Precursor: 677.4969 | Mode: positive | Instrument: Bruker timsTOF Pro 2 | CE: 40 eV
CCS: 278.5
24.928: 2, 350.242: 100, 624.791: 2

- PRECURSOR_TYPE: [2M+Na]+
- Neutral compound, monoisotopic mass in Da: 327.2522
- What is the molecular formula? C17H33N3O3
